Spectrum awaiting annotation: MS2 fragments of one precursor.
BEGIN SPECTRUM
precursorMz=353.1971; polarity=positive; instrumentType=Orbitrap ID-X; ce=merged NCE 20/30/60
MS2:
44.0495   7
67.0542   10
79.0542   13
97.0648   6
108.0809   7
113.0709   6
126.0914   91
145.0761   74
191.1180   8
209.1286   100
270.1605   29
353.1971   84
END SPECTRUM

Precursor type [M+H]+; M(neutral) = 353.1971 - 1.0073 = 352.1898 Da.
5 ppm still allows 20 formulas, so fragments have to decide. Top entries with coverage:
C20H24N4O2 -0.3 ppm, 100%
C17H25FN4O3 -3.5 ppm, 92%
C18H29N2O3P -5.0 ppm, 92%
Fragments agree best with C20H24N4O2, which has 11 rings plus double bonds and a -0.3 ppm error.
Main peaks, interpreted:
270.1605 C16H20N3O+, loss of C4H5NO
209.1286 C11H17N2O2+, loss of C9H8N2
191.1180 C11H15N2O+, loss of C9H10N2O
145.0761 C9H9N2+, loss of C11H16N2O2
126.0914 C7H12NO+, loss of C13H13N3O
108.0809 C7H10N+, loss of C13H15N3O2
79.0542 C6H7+, loss of C14H18N4O2
67.0542 C5H7+, loss of C15H18N4O2
44.0495 C2H6N+, loss of C18H19N3O2
Result: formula C20H24N4O2, SMILES Cc1cc(CNC2CC(Cn3ccnc3-c3ccccc3)CC2O)no1
